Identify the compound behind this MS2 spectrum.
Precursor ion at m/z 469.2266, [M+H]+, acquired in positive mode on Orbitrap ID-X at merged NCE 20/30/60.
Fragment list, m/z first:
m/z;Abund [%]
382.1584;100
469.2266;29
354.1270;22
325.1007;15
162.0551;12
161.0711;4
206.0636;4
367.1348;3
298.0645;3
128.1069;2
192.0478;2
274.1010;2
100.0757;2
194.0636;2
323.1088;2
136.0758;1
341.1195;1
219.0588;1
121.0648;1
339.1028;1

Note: [M+H]+ assumed; M = 469.2266 - 1.0073 = 468.2193 Da.
Filtering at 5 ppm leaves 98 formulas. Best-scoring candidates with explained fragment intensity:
C17H28N10O6 0.0 ppm, 100%
C25H32N4O3S -0.4 ppm, 99%
C20H33ClN8OS +1.4 ppm, 99%
Tied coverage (C25H32N4O3S / C17H28N10O6). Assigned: C25H32N4O3S | -0.4 ppm | RDBE 12
Which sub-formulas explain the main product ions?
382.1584 C21H24N3O2S+, loss of morpholine (C4H9NO)
354.1270 C19H20N3O2S+, loss of C6H13NO
325.1007 C18H17N2O2S+, loss of C7H16N2O
Putative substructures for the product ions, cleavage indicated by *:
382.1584 *CCCNc1nc2sc3c(c2c(=O)n1-c1ccc(OC)cc1)CCCCC3
354.1270 *CNc1nc2sc3c(c2c(=O)n1-c1ccc(OC)cc1)CCCCC3
325.1007 *c1nc2sc3c(c2c(=O)n1-c1ccc(OC)cc1)CCCCC3
Everything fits COc1ccc(-n2c(NCCCN3CCOCC3)nc3sc4c(c3c2=O)CCCCC4)cc1, a C25H32N4O3S molecule.
